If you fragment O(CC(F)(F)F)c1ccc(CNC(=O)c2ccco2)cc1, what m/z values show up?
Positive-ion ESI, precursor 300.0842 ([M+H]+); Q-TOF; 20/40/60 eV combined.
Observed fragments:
above 30% of base peak: 189.053 [C9H8F3O+]. 5-30%: 78.047 [C6H6+], 95.013 [C5H3O2+], 107.049 [C7H7O+]. below 5%: 77.039 [C6H5+], 124.040 [C6H6NO2+].
CCS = 166.3
